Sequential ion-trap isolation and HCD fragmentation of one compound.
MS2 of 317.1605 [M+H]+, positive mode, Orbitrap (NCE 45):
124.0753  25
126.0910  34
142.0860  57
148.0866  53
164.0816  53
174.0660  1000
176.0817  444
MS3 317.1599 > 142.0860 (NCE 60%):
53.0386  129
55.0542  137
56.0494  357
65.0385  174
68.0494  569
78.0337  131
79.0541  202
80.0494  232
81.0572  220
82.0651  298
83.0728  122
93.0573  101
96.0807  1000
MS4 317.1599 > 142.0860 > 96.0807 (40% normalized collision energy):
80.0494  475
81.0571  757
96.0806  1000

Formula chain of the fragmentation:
C16H21N4O3+ -(C9H9N3O)-> C7H12NO2+ -(CH2O2)-> C6H10N+
1. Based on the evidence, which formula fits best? C16H20N4O3
2. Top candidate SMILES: Cc1nn(C)c2ncc(C(=O)N3CCCC(CC(=O)O)C3)cc12
3. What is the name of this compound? 2-(1-{1,3-dimethyl-1H-pyrazolo[3,4-b]pyridine-5-carbonyl}piperidin-3-yl)acetic acid
